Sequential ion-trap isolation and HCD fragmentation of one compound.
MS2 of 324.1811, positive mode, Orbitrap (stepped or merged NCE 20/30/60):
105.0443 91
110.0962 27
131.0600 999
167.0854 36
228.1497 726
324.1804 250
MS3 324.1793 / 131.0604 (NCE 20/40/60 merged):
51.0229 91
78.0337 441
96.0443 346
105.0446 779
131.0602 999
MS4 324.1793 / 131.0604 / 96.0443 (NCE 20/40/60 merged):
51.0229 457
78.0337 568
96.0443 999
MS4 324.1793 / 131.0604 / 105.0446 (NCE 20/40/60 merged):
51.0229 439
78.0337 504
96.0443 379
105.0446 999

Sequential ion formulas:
C18H22N5O+, minus C10H15N3O gives C8H7N2+, minus C2H2 gives C6H5N2+
Q: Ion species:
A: [M+H]+
Q: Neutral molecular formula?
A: C18H21N5O
Q: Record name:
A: 2-{[1-({imidazo[1,2-a]pyridin-2-yl}methyl)piperidin-4-yl]methoxy}pyrazine
Q: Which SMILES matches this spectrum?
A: n12ccccc1nc(CN1CCC(COc3cnccn3)CC1)c2
